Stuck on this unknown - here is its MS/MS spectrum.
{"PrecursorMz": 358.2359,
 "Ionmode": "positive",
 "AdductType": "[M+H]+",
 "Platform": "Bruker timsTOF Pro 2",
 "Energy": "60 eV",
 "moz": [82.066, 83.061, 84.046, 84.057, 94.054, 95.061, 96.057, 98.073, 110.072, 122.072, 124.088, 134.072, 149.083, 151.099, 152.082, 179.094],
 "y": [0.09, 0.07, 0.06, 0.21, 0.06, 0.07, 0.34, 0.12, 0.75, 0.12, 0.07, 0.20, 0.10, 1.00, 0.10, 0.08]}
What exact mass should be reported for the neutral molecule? 357.2277. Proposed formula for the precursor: C18H28N7O+. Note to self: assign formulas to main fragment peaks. 152.082 C7H10N3O+; 151.099 C7H11N4+; 134.072 C7H8N3+; 122.072 C6H8N3+; 110.072 C5H8N3+; 98.073 C4H8N3+; 96.057 C4H6N3+; 84.057 C3H6N3+. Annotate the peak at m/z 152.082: C7H10N3O+. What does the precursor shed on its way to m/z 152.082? C11H18N4. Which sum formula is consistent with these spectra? C18H27N7O. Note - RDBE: 9. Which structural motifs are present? amide; tertiary amine; pyrazole. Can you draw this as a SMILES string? Cc1nnc2n1CC(C(=O)Nc1cn(C)nc1C1CCCCC1)N(C)C2.
